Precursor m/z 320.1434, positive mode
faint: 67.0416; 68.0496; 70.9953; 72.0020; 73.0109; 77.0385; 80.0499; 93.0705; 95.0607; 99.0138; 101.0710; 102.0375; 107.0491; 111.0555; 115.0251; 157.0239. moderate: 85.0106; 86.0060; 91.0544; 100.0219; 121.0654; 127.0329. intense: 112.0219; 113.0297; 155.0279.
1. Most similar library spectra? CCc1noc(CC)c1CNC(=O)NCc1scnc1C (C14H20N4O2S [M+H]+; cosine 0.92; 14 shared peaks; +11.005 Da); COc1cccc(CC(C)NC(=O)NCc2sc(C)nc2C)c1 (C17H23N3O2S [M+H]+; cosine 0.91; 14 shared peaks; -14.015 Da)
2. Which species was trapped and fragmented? [M+H]+
3. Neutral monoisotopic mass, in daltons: 319.1354
4. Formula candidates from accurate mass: C13H22FN3O3S (-1.5 ppm), C16H21N3O2S (+2.1 ppm), C8H17F4N7O2 (-5.8 ppm), C18H22ClNO2 (+6.9 ppm); 43 CHNOPSFCl formulas within 10 ppm
5. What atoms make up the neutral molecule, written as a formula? C16H21N3O2S
6. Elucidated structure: Cc1cccc(OCC(C)NC(=O)NCc2scnc2C)c1
7. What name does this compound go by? 3-[(4-methyl-1,3-thiazol-5-yl)methyl]-1-[1-(3-methylphenoxy)propan-2-yl]urea
8. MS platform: Bruker timsTOF Pro 2
9. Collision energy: 60 eV
10. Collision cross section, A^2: 171.2
